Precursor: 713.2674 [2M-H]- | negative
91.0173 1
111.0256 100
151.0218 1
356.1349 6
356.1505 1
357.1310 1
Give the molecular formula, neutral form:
C20H20FNO4
Substructures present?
carboxylic acid; amide; benzene ring; piperidine; aryl fluoride
Output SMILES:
O=C(COc1ccc(F)cc1)N1CCC(C(=O)O)(c2ccccc2)CC1
Which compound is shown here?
1-[2-(4-fluorophenoxy)acetyl]-4-phenylpiperidine-4-carboxylic acid
Instrument:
Bruker timsTOF Pro 2
Energy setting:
40 eV
CCS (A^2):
269.0
